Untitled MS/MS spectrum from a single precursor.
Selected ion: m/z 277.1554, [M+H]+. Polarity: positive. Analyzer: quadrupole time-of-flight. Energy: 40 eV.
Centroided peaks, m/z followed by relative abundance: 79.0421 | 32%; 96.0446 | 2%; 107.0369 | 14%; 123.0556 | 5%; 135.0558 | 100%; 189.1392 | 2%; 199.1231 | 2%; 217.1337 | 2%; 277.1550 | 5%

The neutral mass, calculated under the [M+H]+ assumption, is 277.1554 - 1.0073 = 276.1481 Da.
14 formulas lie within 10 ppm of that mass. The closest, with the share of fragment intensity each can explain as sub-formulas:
C15H20N2O3 +2.6 ppm, 100%
C9H21N6O2P +6.4 ppm, 37%
C8H17FN8O2 +8.2 ppm, 37%
Final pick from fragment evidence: C15H20N2O3, at +2.6 ppm, RDBE 7.
Fragments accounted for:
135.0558 C7H7N2O+, loss of C8H14O2
123.0556 C6H7N2O+, loss of C9H14O2
107.0369 C6H5NO+, loss of C9H16NO2
79.0421 C5H5N+, loss of C10H16NO3
Fragment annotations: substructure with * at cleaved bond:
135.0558 *CNC(=O)c1ccncc1
123.0556 *NC(=O)c1ccncc1
107.0369 *C(=O)c1ccncc1
79.0421 *c1ccncc1
In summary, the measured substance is COC(=O)C1(CNC(=O)c2ccncc2)CCCCC1, of composition C15H20N2O3.
